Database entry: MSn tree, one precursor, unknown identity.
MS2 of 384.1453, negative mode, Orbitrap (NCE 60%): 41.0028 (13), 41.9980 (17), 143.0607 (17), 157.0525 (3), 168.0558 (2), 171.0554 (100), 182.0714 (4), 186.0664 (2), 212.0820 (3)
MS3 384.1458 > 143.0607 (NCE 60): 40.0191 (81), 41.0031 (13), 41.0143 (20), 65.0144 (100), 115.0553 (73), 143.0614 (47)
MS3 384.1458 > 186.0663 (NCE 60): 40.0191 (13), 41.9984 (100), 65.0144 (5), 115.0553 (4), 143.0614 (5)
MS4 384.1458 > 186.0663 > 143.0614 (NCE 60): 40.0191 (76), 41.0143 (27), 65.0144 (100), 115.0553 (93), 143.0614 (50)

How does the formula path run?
C22H18N5O2- -(C13H11N3O2)-> C9H7N2-
C22H18N5O2- -(C12H10N2O)-> C10H8N3O- -(CHNO)-> C9H7N2-
Question: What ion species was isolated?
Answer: [M-H]-
Question: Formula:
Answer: C22H19N5O2
Question: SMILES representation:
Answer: O=C(NCCn1nc(-c2ccccc2)ccc1=O)c1cc(-c2ccccc2)n[nH]1
